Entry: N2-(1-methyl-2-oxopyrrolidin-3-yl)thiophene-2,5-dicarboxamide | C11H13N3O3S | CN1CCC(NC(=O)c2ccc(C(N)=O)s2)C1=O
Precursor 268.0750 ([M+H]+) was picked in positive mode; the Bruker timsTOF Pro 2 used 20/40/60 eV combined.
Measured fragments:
LARGE	153.9965 [C6H4NO2S+] / 110.9906 [C5H3OS+] / 250.0655 [C11H12N3O2S+]
MEDIUM	98.0605 [C5H8NO+] / 268.0762 [C11H14N3O3S+] / 222.0704 [C10H12N3OS+] / 82.9951 [C4H3S+]
SMALL	153.0121 [C6H5N2OS+]
